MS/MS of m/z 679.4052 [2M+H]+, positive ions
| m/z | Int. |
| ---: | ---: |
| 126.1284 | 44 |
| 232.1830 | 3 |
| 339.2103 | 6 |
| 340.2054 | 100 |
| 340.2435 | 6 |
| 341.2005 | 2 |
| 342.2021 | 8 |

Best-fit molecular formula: C17H29N3O2S. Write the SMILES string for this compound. CCCS(=O)(=O)Nc1ccc(NC2CCN(CC)CC2C)cc1. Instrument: Bruker timsTOF Pro 2. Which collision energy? 40 eV. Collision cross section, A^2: 262.1.
